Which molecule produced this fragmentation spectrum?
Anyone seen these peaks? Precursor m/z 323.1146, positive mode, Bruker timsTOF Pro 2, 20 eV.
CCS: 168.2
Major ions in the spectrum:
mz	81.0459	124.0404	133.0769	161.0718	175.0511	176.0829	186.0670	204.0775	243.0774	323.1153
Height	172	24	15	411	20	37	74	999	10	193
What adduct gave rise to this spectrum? [M+H]+
What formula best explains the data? C17H14N4O3
Compound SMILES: c1(OCc2ccoc2C(=O)NCc2cc[nH]n2)cccc(C#N)c1
